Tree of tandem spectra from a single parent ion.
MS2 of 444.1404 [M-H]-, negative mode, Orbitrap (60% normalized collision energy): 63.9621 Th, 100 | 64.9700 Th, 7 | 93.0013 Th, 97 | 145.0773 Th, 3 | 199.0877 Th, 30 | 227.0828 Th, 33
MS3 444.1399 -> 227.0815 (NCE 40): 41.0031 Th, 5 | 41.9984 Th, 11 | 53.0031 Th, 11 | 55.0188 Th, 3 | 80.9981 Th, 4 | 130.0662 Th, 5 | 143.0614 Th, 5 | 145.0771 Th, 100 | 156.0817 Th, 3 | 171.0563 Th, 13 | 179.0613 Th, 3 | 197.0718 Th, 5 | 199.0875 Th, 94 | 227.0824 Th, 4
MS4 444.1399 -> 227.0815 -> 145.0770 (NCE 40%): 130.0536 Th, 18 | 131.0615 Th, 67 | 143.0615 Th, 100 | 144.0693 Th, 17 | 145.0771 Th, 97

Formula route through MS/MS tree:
C22H23FN3O4S- -(C9H12FNO2S)-> C13H11N2O2- -(C4H2O2)-> C9H9N2-
1. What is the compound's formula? C22H24FN3O4S
2. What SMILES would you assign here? CCS(=O)(=O)N1CCCc2cc(NC(=O)C3CC(=O)N(c4ccc(F)cc4)C3)ccc21
